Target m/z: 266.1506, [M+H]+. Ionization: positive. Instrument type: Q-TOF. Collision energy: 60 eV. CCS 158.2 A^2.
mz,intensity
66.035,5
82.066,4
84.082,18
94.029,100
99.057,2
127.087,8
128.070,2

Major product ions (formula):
127.087 C6H11N2O+; 94.029 C5H4NO+; 84.082 C5H10N+
m/z 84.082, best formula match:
C5H10N+
What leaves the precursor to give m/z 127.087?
C7H9NO2
Diagnostic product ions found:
84.082 = tetrahydropyridinium (piperidine type)
Q: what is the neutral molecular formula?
C13H19N3O3
RDBE:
6
What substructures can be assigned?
amide, carbamate, piperidine
Identify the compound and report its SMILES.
CCOC(=O)N1CCC(NC(=O)c2ccc[nH]2)CC1
